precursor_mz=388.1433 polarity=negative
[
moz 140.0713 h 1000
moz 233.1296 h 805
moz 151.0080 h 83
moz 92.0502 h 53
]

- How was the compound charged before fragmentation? [M+Cl]-
- Elemental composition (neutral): C20H23N3O3
- Major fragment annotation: 233.1296 C13H17N2O2-, 140.0713 C7H10NO2-, 92.0502 C6H6N-
- Going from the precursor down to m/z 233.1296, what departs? C7H6ClNO
- What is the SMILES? O=C(Nc1ccccc1)NC1CCCC(OC(=O)Nc2ccccc2)C1
- MS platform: Orbitrap ID-X
- Energy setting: NCE 30%
